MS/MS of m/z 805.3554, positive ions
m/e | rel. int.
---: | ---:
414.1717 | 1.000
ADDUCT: [2M+Na]+
FORMULA: C19H23F2N5O2
PRECURSOR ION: C38H46F4N10NaO4+
INSTRUMENT: Bruker timsTOF Pro 2
COLLISION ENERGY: stepped 20/40/60 eV
CCS: 272.5
